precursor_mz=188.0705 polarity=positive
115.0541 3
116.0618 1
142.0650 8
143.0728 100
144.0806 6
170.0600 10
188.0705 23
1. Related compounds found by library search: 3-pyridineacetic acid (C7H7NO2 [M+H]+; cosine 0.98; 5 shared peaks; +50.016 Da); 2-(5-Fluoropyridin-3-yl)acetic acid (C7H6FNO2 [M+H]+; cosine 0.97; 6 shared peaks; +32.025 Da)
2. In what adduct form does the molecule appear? [M+H]+
3. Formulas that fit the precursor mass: C11H9NO2 (-0.6 ppm), C6H10ClN5 (+4.0 ppm)
4. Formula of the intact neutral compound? C11H9NO2
5. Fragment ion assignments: 170.0600 C11H8NO+, 144.0806 C10H10N+, 143.0728 C10H9N+, 142.0650 C10H8N+
6. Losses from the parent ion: H2O (water) to 170.0600; CO2 (carbon dioxide) to 144.0806; CH2O2 (formic acid (or H2O + CO)) to 142.0650
7. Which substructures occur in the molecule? carboxylic acid; benzene ring; pyridine
8. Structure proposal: n1cc(CC(=O)O)c2ccccc2c1
9. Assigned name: 2-(isoquinolin-4-yl)acetic acid
10. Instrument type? Orbitrap ID-X
11. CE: NCE 45
